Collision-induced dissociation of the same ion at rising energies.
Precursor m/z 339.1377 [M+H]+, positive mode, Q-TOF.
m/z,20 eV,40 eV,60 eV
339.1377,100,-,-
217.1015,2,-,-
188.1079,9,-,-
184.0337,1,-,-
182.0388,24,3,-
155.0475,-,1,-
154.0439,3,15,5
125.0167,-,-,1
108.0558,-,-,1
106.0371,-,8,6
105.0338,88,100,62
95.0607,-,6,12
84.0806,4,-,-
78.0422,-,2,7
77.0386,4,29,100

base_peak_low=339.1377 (C16H23N2O4S+); base_peak_high=77.0386 (C6H5+)
1. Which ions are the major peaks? 105.0338 C7H5O+, 95.0607 C5H7N2+, 77.0386 C6H5+
2. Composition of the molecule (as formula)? C16H22N2O4S
3. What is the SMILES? CCS(=O)(=O)CC(=O)NC1CCN(C(=O)c2ccccc2)CC1
